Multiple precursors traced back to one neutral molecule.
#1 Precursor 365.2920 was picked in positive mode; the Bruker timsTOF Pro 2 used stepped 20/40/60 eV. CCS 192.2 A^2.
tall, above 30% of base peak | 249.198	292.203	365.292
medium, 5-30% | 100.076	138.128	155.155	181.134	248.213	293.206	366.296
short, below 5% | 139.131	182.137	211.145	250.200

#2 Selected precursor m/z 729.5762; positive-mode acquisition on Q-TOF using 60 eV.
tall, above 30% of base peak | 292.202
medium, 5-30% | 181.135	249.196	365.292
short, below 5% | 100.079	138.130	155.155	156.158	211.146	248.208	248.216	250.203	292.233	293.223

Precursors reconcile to 364.2847 from 365.2920 as [M+H]+; 364.2845 from 729.5762 as [2M+H]+.
FORMULA	C20H36N4O2
FRAGMENTS	from the [M+H]+ precursor, 292.203 C16H26N3O2+, 249.198 C15H25N2O+, 248.213 C15H26N3+, 181.134 C10H17N2O+, 138.128 C9H16N+
SMILES	CCN(CC)C(=O)N1CCC(C(=O)N2CCC3(CCNCC3)CC2)CC1
